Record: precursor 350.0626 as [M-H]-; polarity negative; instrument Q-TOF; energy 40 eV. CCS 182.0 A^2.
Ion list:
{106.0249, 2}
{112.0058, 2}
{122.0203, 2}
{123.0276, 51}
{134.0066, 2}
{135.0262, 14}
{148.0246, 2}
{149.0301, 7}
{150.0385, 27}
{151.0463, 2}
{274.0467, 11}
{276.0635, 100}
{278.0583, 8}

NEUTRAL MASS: 351.0696
PRECURSOR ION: C17H17ClNO3S-
FRAGMENTS: 276.0635 C15H15ClNS-; 150.0385 C8H8NS-; 123.0276 C7H7S-
FORMULA: C17H18ClNO3S
RDBE: 9
GROUPS: carboxylic acid; alcohol; tertiary amine; benzene ring; pyrrolidine; thiophene; aryl chloride
SMILES: O=C(O)c1ccc(Cl)c(CN2CC(CO)C(c3ccsc3)C2)c1
